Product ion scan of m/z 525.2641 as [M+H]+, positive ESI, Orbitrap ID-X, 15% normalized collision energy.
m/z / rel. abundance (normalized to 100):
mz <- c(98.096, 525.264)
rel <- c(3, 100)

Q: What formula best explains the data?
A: C27H36N6O3S
Q: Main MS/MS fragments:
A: 98.096 C6H12N+
Q: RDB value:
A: 13
Q: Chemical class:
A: Benzenesulfonamides
Q: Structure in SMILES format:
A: Cc1cnc(Nc2ccc(OCCN3CCCC3)cc2)nc1Nc1cccc(S(=O)(=O)NC(C)(C)C)c1
Q: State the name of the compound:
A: Fedratinib
